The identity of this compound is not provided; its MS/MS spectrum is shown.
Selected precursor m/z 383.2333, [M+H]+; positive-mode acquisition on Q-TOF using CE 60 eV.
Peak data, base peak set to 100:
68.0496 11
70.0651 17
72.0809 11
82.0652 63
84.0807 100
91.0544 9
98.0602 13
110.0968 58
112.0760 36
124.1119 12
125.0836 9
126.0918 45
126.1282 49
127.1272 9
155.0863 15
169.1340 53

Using [M+H]+, the arithmetic 383.2333 - 1.0073 gives 382.2260 Da for M.
48 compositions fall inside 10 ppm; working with C23H30N2O3 (+1.0 ppm; RDBE 10).
Annotated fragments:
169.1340 C9H17N2O+, loss of C14H14O2
126.1282 C8H16N+, loss of C15H15NO3
110.0968 C7H12N+, loss of C16H19NO3
84.0807 C5H10N+, loss of C18H21NO3; tetrahydropyridinium (piperidine type)
82.0652 C5H8N+, loss of C18H23NO3
Structure: Cc1ccc(Oc2ccc(OCC(=O)NC3CCN(C(C)C)CC3)cc2)cc1 (C23H30N2O3).
